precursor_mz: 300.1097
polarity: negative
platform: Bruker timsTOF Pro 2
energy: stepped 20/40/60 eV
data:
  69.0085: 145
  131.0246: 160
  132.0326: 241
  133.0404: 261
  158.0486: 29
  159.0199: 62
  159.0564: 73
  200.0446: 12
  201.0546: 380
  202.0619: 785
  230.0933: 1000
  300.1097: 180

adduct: [M-H]-
neutral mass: 301.1175
candidate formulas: C14H23NO2S2 (-0.1 ppm), C9H16ClN9O (+1.1 ppm), C14H15N5O3 (-1.7 ppm), C7H21ClN7O2P (-4.4 ppm), C12H22F3NS2 (+8.0 ppm); 31 CHNOPSFCl formulas within 10 ppm
formula: C14H15N5O3
fragments: 230.0933 C12H12N3O2-; 202.0619 C10H8N3O2-; 133.0404 C7H5N2O-; 131.0246 C7H3N2O-; 69.0085 C2HN2O-
smiles: CCOc1nc2cc(C(=O)NC(C)c3ncon3)ccc2[nH]1
name: 2-ethoxy-N-[1-(1,2,4-oxadiazol-3-yl)ethyl]-1H-1,3-benzodiazole-5-carboxamide
